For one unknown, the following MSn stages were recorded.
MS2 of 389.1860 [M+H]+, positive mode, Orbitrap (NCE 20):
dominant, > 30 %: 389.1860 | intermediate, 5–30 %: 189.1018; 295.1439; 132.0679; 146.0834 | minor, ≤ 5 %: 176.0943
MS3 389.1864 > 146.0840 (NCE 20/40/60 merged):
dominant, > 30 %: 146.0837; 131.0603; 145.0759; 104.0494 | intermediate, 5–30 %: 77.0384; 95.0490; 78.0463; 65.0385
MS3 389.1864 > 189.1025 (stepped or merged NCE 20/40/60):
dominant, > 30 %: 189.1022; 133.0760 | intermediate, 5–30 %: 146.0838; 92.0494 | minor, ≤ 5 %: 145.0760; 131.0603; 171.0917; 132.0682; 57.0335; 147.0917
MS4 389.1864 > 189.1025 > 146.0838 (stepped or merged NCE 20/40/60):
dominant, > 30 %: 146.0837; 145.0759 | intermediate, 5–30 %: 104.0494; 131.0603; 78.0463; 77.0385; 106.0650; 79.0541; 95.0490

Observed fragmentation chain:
C24H25N2O3+ -(C15H15O3)-> C9H10N2+
C24H25N2O3+ -(C13H12O2)-> C11H13N2O+ -(C2H3O)-> C9H10N2+
Formula	C24H24N2O3
Smiles	Cc1ccc(OCC(O)Cn2c(COc3ccccc3)nc3ccccc32)cc1
